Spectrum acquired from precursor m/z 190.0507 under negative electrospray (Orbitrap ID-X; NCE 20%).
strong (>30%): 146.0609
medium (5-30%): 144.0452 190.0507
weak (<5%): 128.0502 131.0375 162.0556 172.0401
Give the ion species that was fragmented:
[M-H]-
Neutral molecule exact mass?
191.0582
State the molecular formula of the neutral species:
C10H9NO3
Total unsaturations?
7
Chemotaxonomic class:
Organoheterocyclic compounds / Indoles and derivatives
Proposed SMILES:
O=C(O)CC1C(=O)Nc2ccccc21
Identified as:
Oxindole-3-acetic acid
